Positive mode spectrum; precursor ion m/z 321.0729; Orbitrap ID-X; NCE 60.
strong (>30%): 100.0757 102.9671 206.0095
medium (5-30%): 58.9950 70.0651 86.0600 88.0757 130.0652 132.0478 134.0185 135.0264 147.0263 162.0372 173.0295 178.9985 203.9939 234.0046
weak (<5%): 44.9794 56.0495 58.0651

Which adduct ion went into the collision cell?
[M+H]+
Precursor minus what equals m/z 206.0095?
C5H9NO2
Write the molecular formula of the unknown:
C15H16N2O2S2
Predicted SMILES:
O=C(CSc1nc(-c2ccccc2)cs1)N1CCOCC1
